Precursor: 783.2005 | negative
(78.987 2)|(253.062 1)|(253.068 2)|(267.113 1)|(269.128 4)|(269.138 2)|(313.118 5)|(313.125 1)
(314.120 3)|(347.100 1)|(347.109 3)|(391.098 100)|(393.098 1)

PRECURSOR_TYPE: [2M-H]-. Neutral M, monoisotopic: 392.1042. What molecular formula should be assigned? C18H20N2O6S. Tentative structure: Cc1oc(CNC(=O)c2ccc3c(c2)CC(C)N3S(C)(=O)=O)cc1C(=O)O. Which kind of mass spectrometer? Bruker timsTOF Pro 2. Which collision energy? 40 eV. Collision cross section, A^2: 266.2.
